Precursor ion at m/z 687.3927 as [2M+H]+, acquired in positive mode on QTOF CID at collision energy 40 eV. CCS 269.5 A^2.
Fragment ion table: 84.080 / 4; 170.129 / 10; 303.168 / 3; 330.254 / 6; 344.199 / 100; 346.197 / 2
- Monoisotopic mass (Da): 343.1930
- Parent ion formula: C32H59N6O6S2+
- Annotated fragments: 344.199 C16H30N3O3S+, 170.129 C8H16N3O+, 84.080 C5H10N+
- Fragment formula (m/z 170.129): C8H16N3O+
- Which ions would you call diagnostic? 84.080 = tetrahydropyridinium (piperidine type)
- Determine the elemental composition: C16H29N3O3S
- Rings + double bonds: 4
- Identify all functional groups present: sulfonamide; urea; piperidine
- Inferred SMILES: CC1CCCC(CS(=O)(=O)N2CCCC(N3CCNC3=O)C2)C1
